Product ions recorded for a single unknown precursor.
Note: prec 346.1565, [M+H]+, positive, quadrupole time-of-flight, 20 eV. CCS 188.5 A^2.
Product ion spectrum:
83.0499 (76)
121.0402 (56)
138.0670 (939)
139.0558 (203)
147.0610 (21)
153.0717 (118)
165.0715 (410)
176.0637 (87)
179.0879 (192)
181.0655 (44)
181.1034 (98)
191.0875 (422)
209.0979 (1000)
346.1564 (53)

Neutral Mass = 345.1489
Precursor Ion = C18H21FN3O3+
Fragments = 209.0979 C12H14FO2+; 191.0875 C12H12FO+; 179.0879 C11H12FO+; 165.0715 C10H10FO+; 139.0558 C8H8FO+
Formula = C18H20FN3O3
Rdbe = 10
Groups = amide; methoxy; benzene ring; aryl fluoride
Name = N-[4-(2-fluoro-3-methoxyphenyl)oxan-4-yl]-6-methylpyridazine-3-carboxamide
Smiles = C(=O)(NC1(c2cccc(OC)c2F)CCOCC1)c1ccc(C)nn1
